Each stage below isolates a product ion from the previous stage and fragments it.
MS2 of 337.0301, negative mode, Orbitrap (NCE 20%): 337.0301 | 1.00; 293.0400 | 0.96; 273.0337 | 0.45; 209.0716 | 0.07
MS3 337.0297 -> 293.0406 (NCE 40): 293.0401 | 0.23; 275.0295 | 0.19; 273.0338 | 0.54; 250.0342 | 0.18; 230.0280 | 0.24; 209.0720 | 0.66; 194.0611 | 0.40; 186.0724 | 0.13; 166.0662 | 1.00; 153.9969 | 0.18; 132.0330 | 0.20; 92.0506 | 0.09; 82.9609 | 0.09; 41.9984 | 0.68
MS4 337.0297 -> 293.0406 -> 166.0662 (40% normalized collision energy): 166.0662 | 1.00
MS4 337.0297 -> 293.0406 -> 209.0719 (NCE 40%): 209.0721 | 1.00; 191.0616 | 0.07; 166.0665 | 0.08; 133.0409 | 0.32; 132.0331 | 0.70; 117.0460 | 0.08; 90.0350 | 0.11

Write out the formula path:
C14H10FN2O5S- -(CO2)-> C13H10FN2O3S-
{"adduct": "[M-H]-", "formula": "C14H11FN2O5S", "smiles": "NC(=O)c1ccccc1NS(=O)(=O)c1ccc(C(=O)O)cc1F"}
